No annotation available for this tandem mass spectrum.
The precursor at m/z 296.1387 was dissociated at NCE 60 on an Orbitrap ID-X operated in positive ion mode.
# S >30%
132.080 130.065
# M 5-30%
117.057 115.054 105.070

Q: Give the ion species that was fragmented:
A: [M+H]+
Q: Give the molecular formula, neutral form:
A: C17H17N3O2
Q: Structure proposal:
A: NC(=O)c1ccc(NC(=O)C2Cc3ccccc3CN2)cc1
